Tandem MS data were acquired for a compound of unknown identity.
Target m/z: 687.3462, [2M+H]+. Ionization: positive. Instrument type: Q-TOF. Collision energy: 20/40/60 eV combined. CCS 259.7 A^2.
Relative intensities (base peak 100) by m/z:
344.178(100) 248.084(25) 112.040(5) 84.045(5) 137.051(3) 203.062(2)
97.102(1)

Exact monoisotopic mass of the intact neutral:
343.1696
State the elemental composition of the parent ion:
C38H45F2N6O4+
Major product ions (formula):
84.045 C4H6NO+
Looking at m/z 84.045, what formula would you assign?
C4H6NO+
What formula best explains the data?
C19H22FN3O2
Functional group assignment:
lactam; benzene ring; aryl fluoride
Elucidated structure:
O=C1CC(c2nc(-c3ccc(F)cc3)no2)CN1C1CCCCCC1
